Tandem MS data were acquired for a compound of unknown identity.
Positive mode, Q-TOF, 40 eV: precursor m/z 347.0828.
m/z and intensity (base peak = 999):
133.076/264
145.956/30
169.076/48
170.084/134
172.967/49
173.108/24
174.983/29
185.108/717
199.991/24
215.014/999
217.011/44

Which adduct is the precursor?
[M+H]+
What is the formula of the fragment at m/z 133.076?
C8H9N2+
To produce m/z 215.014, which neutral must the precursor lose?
C8H8N2
Which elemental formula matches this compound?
C17H16Cl2N4
How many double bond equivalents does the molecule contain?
11
Deduced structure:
c1(Cl)cnc(N2CCCC2c2nc3ccccc3n2C)c(Cl)c1
